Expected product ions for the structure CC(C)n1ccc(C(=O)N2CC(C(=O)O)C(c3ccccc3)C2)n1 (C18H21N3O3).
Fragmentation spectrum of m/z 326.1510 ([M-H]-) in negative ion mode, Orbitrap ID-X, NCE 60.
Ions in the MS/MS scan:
> 30 %: [117.070 [C9H9-]]
5–30 %: [41.998 [CNO-],115.055 [C9H7-]]
